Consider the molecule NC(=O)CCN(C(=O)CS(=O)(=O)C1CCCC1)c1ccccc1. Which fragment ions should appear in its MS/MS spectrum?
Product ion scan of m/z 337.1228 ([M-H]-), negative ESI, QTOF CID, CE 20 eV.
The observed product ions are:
[78.9864, 25] = CH3O2S-, [147.0487, 117] = C6H11O2S-, [163.0877, 117] = C9H11N2O-, [173.0274, 1000] = C7H9O3S-, [189.0668, 48] = C10H9N2O2-, [266.0857, 21] = C13H16NO3S-, [337.1238, 36] = C16H21N2O4S-
CCS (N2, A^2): 182.1
